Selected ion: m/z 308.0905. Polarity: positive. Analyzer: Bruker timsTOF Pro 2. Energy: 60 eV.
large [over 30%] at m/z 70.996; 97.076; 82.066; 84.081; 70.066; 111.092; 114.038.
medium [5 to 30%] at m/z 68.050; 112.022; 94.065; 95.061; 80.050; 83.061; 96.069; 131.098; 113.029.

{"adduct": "[M+H]+", "formula": "C11H18FN3O2S2", "name": "1-[(2,4-dimethyl-1,3-thiazol-5-yl)sulfonyl]-6-fluoro-6-methyl-1,4-diazepane", "smiles": "Cc1nc(C)c(S(=O)(=O)N2CCNCC(C)(F)C2)s1"}
